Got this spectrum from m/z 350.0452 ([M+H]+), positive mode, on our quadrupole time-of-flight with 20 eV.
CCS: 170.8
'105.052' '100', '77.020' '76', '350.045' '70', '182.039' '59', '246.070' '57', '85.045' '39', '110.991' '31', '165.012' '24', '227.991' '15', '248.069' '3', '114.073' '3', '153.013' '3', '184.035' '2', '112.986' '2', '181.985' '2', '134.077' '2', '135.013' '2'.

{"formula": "C12H13F2N3O3S2", "precursor_ion": "C12H14F2N3O3S2+", "smiles": "CC1(CS(=O)(=O)NCc2noc(-c3cccs3)n2)CC1(F)F", "name": "1-(2,2-difluoro-1-methylcyclopropyl)-N-{[5-(thiophen-2-yl)-1,2,4-oxadiazol-3-yl]methyl}methanesulfonamide"}
